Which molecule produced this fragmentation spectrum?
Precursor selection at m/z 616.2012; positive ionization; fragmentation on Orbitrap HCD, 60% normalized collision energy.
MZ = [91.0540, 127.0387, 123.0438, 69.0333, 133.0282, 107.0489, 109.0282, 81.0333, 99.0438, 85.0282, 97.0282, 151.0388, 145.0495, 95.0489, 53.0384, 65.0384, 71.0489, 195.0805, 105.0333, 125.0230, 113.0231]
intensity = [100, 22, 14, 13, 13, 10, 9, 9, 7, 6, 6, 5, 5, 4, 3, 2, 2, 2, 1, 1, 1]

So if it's [M+NH4]+, the molecule itself is 616.2012 - 18.0338 = 598.1674 Da.
My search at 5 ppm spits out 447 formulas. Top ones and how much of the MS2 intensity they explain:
C27H22N10O7 +0.1 ppm, 100%
C31H31FO9S +0.2 ppm, 100%
C35H26N4O4S -0.2 ppm, 100%
C30H30O13 -2.1 ppm, 100%
Tied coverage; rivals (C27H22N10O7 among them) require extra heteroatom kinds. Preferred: C30H30O13, -2.1 ppm, RDBE 16.
Consistent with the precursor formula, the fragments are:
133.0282 C8H5O2+, loss of C22H29NO11
127.0387 C6H7O3+, loss of C24H27NO10
123.0438 C7H7O2+, loss of C23H27NO11
109.0282 C6H5O2+, loss of C24H29NO11
107.0489 C7H7O+, loss of C23H27NO12
91.0540 C7H7+, loss of C23H27NO13; benzyl/tropylium
69.0333 C4H5O+, loss of C26H29NO12
Biosynthetic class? Shikimates and Phenylpropanoids / Phenylethanoids (C6-C2) / Phenylethanoids
Found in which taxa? Jacaranda glabra
Assigned: Jacaglabroside b / C30H30O13 / O=C1C=CC(O)(CC(=O)OCC2OC(OC(=O)CC3(O)C=CC(=O)C=C3)C(OC(=O)Cc3ccccc3)C(O)C2O)C=C1
